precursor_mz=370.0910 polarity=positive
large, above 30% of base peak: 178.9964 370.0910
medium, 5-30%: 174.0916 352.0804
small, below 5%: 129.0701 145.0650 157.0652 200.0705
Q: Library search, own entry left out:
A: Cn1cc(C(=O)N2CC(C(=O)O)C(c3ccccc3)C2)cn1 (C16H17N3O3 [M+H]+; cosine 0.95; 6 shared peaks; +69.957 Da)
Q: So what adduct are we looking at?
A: [M+H]+
Q: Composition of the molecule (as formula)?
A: C20H16FNO3S
Q: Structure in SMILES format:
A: O=C(O)C1CN(C(=O)c2cc3cc(F)ccc3s2)CC1c1ccccc1
Q: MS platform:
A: Bruker timsTOF Pro 2
Q: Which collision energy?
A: 20 eV
Q: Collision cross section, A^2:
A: 187.1
